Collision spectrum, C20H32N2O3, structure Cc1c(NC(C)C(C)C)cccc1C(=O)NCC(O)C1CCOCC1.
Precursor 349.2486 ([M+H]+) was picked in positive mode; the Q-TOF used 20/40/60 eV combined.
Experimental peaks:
77.0391,2; 79.0546,3; 106.0656,16; 118.0658,2; 133.0912,2; 134.0607,15; 134.0969,3; 146.0973,2; 176.1442,11; 204.1396,100; 279.1711,4; 349.2493,7
CCS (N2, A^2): 198.3
